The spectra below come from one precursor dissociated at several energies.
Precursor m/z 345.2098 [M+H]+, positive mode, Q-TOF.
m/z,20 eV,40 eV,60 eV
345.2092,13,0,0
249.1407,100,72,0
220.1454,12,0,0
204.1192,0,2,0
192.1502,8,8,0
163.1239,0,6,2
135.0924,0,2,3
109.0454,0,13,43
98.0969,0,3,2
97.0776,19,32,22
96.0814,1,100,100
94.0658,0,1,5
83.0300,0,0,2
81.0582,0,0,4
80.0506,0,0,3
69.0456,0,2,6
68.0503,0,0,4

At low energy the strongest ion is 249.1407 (C14H18FN2O+), but at high energy 96.0814 (C6H10N+) outgrows it.
fragments	249.1407 C14H18FN2O+, 220.1454 C12H18N3O+, 109.0454 C7H6F+, 97.0776 C5H9N2+, 96.0814 C6H10N+
formula	C19H25FN4O
smiles	CCn1ccnc1C1CCCCN1CC(=O)NCc1ccc(F)cc1
name	2-[2-(1-ethyl-1H-imidazol-2-yl)piperidin-1-yl]-N-[(4-fluorophenyl)methyl]acetamide
